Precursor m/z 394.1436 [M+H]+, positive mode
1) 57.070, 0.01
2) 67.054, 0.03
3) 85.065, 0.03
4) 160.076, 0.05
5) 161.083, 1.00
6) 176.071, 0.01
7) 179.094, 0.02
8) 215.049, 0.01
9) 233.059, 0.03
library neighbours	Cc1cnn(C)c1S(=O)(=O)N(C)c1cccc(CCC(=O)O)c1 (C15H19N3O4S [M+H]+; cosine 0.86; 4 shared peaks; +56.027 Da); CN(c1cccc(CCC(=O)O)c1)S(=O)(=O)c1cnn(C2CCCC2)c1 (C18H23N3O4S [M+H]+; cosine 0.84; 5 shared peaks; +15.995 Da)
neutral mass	393.1358
candidate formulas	C11H23N9O3S2 (-0.5 ppm), C18H23N3O5S (+1.2 ppm), C17H25ClFNO6 (+2.2 ppm); 62 CHNOPSFCl formulas within 5 ppm
formula	C18H23N3O5S
groups	carboxylic acid, aniline nitrogen, sulfonamide, benzene ring, pyrazole
smiles	CN(c1cccc(CCC(=O)O)c1)S(=O)(=O)c1cnn(C2CCOCC2)c1
instrument	Orbitrap ID-X
collision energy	NCE 30
